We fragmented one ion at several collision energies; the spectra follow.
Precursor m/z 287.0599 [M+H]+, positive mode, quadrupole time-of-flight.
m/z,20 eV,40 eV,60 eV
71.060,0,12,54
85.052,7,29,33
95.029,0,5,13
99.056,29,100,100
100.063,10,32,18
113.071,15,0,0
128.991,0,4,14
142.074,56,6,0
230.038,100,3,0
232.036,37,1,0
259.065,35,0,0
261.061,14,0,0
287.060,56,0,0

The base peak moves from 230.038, C10H10ClFNO2+, at the lowest energy to 99.056, C4H7N2O+, at the highest.
Q: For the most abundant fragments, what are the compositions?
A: 259.065 C11H13ClFN2O2+, 230.038 C10H10ClFNO2+, 142.074 C6H10N2O2+, 128.991 C6H3ClF+, 113.071 C5H9N2O+, 100.063 C4H8N2O+, 99.056 C4H7N2O+, 95.029 C6H4F+
Q: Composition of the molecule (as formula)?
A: C12H12ClFN2O3
Q: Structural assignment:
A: C1(=O)CN(C(=O)COc2ccc(F)cc2Cl)CCN1
Q: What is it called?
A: 4-[2-(2-chloro-4-fluorophenoxy)acetyl]piperazin-2-one
